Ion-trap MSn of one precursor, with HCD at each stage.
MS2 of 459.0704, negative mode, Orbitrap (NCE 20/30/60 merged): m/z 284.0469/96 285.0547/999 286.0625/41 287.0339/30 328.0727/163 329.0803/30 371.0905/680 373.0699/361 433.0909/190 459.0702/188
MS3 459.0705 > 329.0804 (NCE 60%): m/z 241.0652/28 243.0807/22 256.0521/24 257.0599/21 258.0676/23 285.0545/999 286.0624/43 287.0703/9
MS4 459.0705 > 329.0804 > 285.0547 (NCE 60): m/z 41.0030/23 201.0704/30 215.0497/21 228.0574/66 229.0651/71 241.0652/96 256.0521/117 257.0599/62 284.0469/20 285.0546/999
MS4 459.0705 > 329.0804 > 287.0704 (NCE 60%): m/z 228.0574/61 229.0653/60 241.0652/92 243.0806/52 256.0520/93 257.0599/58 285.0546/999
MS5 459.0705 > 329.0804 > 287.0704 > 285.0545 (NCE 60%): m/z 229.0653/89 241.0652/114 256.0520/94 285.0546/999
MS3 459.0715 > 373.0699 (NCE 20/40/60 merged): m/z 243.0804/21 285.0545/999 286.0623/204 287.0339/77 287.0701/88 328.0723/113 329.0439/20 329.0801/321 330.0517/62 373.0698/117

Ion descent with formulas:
C25H15O9- -(C4H2O5)-> C21H13O4- -(C2H4O)-> C19H9O3-
C25H15O9- -(C4H2O5)-> C21H13O4- -(C2H2O)-> C19H11O3- -(H2)-> C19H9O3-
C25H15O9- -(C3H2O3)-> C22H13O6-
ADDUCT: [M-H]-
FORMULA: C25H16O9
SMILES: CC(=O)Oc1ccc2c(c1)Oc1cc(OC(C)=O)ccc1C21OC(=O)c2cc(C(=O)O)ccc21
NAME: 5-Carboxyfluorescein diacetate
